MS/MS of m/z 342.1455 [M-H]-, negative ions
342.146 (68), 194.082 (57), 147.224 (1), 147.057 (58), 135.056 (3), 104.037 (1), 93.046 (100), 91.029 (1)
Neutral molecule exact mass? 343.1532. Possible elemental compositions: C18H21N3O4 (-1.3 ppm), C12H22N7O3P (+1.8 ppm), C21H20F3N (-5.9 ppm), C15H31Cl2NOS (+7.1 ppm), C14H31ClNO2PS (+7.6 ppm); 52 CHNOPSFCl formulas within 10 ppm. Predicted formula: C18H21N3O4. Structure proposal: COc1cc(C(=O)NCCC(=O)Nc2ccccn2)cc(OC)c1C. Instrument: Bruker timsTOF Pro 2. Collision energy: stepped 20/40/60 eV. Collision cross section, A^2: 195.5.
